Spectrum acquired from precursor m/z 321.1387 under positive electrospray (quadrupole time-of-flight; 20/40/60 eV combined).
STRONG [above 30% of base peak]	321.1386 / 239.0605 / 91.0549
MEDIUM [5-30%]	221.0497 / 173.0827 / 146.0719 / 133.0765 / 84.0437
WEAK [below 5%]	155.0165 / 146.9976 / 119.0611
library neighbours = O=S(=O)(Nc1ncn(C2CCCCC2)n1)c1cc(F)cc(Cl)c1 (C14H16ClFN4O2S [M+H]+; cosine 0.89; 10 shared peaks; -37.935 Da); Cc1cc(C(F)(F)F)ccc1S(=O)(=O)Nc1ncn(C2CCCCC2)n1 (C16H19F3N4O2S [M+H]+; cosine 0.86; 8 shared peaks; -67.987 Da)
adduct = [M+H]+
neutral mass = 320.1307
formula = C15H20N4O2S
rdbe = 8
smiles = Cc1cccc(S(=O)(=O)Nc2ncn(C3CCCCC3)n2)c1
